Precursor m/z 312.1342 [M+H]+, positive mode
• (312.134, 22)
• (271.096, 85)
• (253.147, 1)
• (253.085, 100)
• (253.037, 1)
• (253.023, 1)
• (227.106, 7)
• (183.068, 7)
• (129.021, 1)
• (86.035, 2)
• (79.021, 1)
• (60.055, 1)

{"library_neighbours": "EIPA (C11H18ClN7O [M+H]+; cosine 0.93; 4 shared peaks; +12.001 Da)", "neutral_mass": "311.1261", "formula": "C12H18ClN7O", "fragments": "253.085 C11H14ClN4O+; 227.106 C10H16ClN4+", "name": "n,n-hexamethyleneamiloride", "smiles": "NC(N)=NC(=O)c1nc(Cl)c(N2CCCCCC2)nc1N", "instrument": "Orbitrap ID-X", "collision_energy": "NCE 30"}
